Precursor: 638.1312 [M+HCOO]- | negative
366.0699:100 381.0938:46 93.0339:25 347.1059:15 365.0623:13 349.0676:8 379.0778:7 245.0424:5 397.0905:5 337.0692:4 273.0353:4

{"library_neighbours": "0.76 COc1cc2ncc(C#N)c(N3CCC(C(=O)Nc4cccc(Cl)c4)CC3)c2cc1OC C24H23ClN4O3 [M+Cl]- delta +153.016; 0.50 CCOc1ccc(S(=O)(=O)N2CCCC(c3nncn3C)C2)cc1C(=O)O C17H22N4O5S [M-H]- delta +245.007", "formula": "C34H27NO5S2", "fragments": "397.0905 C25H17O3S-; 337.0692 C23H13OS-; 93.0339 C6H5O-", "smiles": "COc1ccc(C(=O)c2ccccc2-c2ccc3c(c2)S(=O)(=O)Cc2cc(C(=O)NCc4ccc(C)cc4)sc2-3)cc1", "instrument": "Orbitrap ID-X", "collision_energy": "NCE 60%"}
